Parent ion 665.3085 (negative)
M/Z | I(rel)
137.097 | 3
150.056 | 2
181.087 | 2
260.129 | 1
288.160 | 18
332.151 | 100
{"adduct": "[2M-H]-", "formula": "C18H23NO5", "fragments": "332.151 C18H22NO5-; 288.160 C17H22NO3-", "smiles": "O=C(O)CC1(CC(=O)Nc2cccc3c2OCCO3)CCCCC1", "instrument": "Bruker timsTOF Pro 2", "collision_energy": "stepped 20/40/60 eV", "ccs": "250.5"}
